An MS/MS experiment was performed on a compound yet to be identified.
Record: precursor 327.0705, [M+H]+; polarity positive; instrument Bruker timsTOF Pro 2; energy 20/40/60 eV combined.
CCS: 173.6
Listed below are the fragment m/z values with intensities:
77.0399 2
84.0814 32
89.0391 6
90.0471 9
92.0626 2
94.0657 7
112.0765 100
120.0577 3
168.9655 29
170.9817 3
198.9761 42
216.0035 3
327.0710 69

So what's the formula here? C14H19BrN2O2. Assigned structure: COc1ccc(Br)cc1CNC(=O)C1CCNCC1. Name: N-[(5-bromo-2-methoxyphenyl)methyl]piperidine-4-carboxamide.
